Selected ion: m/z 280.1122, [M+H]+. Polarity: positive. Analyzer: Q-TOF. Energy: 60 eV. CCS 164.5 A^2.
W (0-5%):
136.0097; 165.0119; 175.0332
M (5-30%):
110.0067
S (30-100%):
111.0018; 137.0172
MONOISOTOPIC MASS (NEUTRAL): 279.1041. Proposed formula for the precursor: C13H18N3O2S+. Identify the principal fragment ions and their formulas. 137.0172 C6H5N2S+. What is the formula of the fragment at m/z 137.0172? C6H5N2S+. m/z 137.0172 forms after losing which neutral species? C7H13NO2. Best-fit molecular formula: C13H17N3O2S. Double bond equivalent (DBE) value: 7. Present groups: amide, morpholine, imidazole, thiazole. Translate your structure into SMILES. n1c(CC(=O)N2CCOCC2(C)C)cn2ccsc12.
